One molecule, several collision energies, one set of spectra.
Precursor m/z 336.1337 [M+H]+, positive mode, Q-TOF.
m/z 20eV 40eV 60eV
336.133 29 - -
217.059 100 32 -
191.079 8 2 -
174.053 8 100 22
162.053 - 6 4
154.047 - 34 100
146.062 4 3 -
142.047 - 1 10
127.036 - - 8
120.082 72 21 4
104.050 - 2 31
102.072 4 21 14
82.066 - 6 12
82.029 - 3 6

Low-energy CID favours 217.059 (C9H8F3N2O+), whereas high-energy CID favours 154.047 (C8H6F2N+).
1. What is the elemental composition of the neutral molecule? C14H17F4N3O2
2. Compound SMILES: O=C(NCCc1cccc(C(F)(F)F)n1)N1CC(F)CC1CO
